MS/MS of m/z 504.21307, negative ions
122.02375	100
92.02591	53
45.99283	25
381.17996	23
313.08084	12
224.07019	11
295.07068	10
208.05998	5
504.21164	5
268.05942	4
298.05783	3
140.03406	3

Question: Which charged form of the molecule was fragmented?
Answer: [M-H]-
Question: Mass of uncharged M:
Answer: 505.2213
Question: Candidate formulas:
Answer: C15H33ClF5N7O4 (+0.1 ppm), C21H28FN9O5 (+1.2 ppm), C28H31N3O6 (-1.9 ppm), C24H33ClFN7S (+2.5 ppm); 125 CHNOPSFCl formulas within 5 ppm
Question: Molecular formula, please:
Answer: C28H31N3O6
Question: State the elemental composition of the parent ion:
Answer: C28H30N3O6-
Question: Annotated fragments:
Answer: 381.17996 C22H25N2O4-, 122.02375 C6H4NO2-, 45.99283 NO2-
Question: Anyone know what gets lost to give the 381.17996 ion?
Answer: C6H5NO2
Question: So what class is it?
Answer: Piperidines / Benzylpiperidines
Question: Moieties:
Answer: ester, methoxy, tertiary amine, nitro, benzene ring, piperidine
Question: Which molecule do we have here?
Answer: Benidipine
Question: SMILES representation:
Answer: COC(=O)C1=C(C)NC(C)=C(C(=O)OC2CCCN(Cc3ccccc3)C2)C1c1cccc([N+](=O)[O-])c1
Question: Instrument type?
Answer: Orbitrap ID-X
Question: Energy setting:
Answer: NCE 30
